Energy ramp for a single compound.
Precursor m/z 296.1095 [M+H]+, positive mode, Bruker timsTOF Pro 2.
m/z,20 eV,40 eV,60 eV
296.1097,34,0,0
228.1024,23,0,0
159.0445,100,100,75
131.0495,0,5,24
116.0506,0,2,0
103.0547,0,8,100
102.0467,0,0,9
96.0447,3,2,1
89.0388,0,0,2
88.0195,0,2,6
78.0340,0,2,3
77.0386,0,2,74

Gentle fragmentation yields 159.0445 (C10H7O2+) as the main ion, while stronger fragmentation makes 103.0547 (C8H7+) the main ion.
- Major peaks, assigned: 228.1024 C14H14NO2+, 159.0445 C10H7O2+, 131.0495 C9H7O+, 103.0547 C8H7+, 77.0386 C6H5+
- Predicted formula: C15H15F2NO3
- SMILES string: Cc1oc2ccccc2c1C(=O)N1CCC(OC(F)F)C1
